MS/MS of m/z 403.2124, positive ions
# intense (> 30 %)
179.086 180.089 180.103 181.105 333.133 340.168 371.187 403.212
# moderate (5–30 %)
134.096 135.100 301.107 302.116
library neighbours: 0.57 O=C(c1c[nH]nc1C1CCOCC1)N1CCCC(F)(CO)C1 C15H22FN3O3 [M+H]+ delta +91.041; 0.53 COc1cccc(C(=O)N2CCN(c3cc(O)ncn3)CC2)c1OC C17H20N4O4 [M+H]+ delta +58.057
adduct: [M+H]+
candidate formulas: C23H30O6 (+2.2 ppm), C18H31ClF4N2O (-2.4 ppm), C11H31ClN10O2S (+2.6 ppm), C17H23FN10O (+2.7 ppm), C20H35Cl2F3 (-4.1 ppm); 47 CHNOPSFCl formulas within 5 ppm
formula: C23H30O6
fragments: 371.187 C22H27O5+, 340.168 C21H24O4+, 333.133 C18H21O6+, 302.116 C17H18O5+, 301.107 C17H17O5+
neutral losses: CH4O (methanol) to 371.187
class: Hydrolyzable tannins
groups: phenol, methoxy, benzene ring
smiles: COc1cc2c(c(O)c1OC)-c1c(cc(OC)c(OC)c1OC)CC(C)C(C)C2
name: Schisanhenol
main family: Schisandraceae
instrument: Orbitrap ID-X
collision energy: 20% (normalized)
